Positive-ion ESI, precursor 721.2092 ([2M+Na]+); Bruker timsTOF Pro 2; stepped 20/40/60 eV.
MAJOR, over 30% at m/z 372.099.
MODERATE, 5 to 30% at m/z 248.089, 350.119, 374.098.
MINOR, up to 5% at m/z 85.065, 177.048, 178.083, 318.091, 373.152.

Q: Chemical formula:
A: C16H19N3O4S
Q: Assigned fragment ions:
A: 372.099 C16H19N3NaO4S+, 85.065 C5H9O+
Q: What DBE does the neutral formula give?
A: 9
Q: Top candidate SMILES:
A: COC(C(=O)N1CCOCC1c1nc(-c2cccs2)no1)C1CC1
